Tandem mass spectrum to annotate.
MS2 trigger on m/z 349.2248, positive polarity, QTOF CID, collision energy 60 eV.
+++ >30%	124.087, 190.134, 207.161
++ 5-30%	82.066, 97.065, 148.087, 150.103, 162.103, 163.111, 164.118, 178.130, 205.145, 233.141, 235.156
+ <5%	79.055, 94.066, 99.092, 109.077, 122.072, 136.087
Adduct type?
[M+H]+
Formula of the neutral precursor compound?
C18H28N4O3
Propose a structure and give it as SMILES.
O=C(C(O)C1CCOCC1)N1CCC(c2nnc3n2CCCC3)CC1
